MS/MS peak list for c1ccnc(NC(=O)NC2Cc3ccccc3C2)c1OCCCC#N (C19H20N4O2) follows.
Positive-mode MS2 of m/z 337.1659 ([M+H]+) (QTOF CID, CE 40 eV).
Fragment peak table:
# mass,abundance
94.0296,6
110.0480,29
111.0558,85
117.0705,32
137.0351,23
178.0981,100
204.0774,15
CCS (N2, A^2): 184.3
